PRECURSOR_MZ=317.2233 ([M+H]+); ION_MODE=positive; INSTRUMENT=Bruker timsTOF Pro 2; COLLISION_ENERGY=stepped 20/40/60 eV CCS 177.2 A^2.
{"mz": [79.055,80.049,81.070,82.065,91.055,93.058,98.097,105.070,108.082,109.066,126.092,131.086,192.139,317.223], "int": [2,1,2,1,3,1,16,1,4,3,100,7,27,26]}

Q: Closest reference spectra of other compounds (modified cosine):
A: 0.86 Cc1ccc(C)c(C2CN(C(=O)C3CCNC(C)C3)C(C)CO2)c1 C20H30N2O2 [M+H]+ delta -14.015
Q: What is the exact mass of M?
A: 316.2151
Q: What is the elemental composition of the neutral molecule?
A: C19H28N2O2
Q: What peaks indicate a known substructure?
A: 91.055 = benzyl/tropylium
Q: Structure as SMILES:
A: O=C(C1CCCNCC1)N1CCOC(CCc2ccccc2)C1
